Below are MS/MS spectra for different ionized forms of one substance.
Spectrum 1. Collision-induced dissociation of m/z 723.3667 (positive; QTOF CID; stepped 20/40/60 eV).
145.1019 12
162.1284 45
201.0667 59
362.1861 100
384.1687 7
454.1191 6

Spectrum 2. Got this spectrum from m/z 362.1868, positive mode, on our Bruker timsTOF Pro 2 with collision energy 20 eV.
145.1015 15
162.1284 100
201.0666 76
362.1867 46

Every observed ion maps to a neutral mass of 361.1797 from 723.3667 as [2M+H]+; 361.1795 from 362.1868 as [M+H]+.
Formula	C22H23N3O2
Fragments	from the [2M+H]+ precursor, 362.1861 C22H24N3O2+; 201.0667 C11H9N2O2+; 162.1284 C11H16N+; 145.1019 C11H13+
Name	2-{3-[2-(4-methylphenyl)pyrrolidin-1-yl]-3-oxopropyl}-3,4-dihydroquinazolin-4-one
Smiles	Cc1ccc(C2CCCN2C(=O)CCc2nc3ccccc3c(=O)[nH]2)cc1
